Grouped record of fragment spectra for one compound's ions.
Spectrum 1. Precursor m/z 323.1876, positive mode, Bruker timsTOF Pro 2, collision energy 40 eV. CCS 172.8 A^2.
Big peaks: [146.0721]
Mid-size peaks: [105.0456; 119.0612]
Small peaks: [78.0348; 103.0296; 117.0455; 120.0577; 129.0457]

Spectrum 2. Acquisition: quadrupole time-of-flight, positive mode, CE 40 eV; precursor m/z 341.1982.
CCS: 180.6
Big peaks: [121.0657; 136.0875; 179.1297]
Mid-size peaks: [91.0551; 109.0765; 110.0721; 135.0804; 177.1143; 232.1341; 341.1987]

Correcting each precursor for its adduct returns 340.1909 from 323.1876 as [M+H-H2O]+, 340.1909 from 341.1982 as [M+H]+.
formula	C19H24N4O2
fragments	from the [M+H]+ precursor, 232.1341 C14H18NO2+; 179.1297 C9H15N4+; 177.1143 C9H13N4+; 136.0875 C7H10N3+; 121.0657 C8H9O+
smiles	COc1ccccc1CCC(=O)N1CCN(c2ccnc(C)n2)CC1
